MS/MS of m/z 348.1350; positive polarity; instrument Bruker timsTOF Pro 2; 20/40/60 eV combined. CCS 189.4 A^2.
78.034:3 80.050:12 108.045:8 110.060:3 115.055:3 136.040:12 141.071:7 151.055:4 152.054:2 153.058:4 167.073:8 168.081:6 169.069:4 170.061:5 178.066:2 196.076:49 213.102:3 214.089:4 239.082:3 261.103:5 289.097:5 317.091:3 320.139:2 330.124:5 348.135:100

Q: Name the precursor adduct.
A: [M+H]+
Q: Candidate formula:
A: C20H17N3O3
Q: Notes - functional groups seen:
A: amide; benzene ring; pyridine
Q: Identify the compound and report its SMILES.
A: Cn1ccc(C(=O)Nc2cccc(-c3ccc4c(c3)CCO4)n2)cc1=O
